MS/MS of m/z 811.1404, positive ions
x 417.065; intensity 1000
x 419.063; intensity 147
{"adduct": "[2M+Na]+", "formula": "C18H19ClN2O4S", "instrument": "Bruker timsTOF Pro 2", "collision_energy": "60 eV", "ccs": "264.6"}
